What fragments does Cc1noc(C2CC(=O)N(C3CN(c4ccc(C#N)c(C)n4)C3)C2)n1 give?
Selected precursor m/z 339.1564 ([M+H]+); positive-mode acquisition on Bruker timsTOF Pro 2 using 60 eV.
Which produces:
++, 5 to 30%: 157.0635	131.0564	156.0581	171.0790
+++, over 30%: 117.0451	146.0717	172.0873	90.0340
